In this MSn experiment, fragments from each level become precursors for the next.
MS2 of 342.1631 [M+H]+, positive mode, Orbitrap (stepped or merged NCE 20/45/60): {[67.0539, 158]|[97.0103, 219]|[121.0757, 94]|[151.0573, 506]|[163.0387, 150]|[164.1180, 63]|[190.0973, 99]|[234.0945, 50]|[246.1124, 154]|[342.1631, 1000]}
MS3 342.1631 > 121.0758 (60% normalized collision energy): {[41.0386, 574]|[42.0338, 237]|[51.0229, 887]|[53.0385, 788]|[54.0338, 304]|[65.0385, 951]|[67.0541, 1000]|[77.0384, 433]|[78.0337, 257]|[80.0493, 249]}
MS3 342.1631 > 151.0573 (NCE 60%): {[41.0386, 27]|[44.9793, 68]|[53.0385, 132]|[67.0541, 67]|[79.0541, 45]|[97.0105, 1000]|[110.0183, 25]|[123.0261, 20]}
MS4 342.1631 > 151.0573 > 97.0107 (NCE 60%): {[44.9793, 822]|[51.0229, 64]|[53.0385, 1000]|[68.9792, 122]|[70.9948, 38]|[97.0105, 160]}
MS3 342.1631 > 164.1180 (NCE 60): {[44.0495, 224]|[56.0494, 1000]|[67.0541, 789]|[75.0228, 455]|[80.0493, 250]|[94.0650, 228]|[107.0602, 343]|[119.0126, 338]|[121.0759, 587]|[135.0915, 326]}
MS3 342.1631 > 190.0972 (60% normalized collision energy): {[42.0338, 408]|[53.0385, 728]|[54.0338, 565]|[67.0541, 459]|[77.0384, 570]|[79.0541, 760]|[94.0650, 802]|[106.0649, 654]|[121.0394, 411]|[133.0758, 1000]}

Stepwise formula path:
C19H24N3OS+ -(C12H15NOS)-> C7H9N2+
C19H24N3OS+ -(C10H13N3O)-> C9H11S+ -(C4H6)-> C5H5S+
C19H24N3OS+ -(C10H10OS)-> C9H14N3+
C19H24N3OS+ -(C9H12S)-> C10H12N3O+
{"formula": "C19H23N3OS", "smiles": "c1csc(C2(C(=O)N3CCn4nc5c(c4C3)CCC5)CCCC2)c1"}
